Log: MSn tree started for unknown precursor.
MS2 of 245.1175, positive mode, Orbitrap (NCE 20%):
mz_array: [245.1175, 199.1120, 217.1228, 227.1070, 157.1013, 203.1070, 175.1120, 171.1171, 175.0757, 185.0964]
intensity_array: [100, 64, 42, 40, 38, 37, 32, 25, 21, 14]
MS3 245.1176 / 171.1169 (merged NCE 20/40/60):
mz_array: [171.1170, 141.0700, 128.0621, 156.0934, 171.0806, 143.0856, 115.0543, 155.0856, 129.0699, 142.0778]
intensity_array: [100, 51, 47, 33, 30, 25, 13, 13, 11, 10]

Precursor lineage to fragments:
C15H17O3+, minus C2H2O3 gives C13H15+
1. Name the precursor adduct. [M+H-H2O]+
2. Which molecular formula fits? C15H18O4
3. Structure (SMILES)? C12=C(C)CCC3C(=C)C(=O)OC3C1(C)OC(=O)CC2
4. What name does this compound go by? Psilostachyin B
5. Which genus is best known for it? Ambrosia
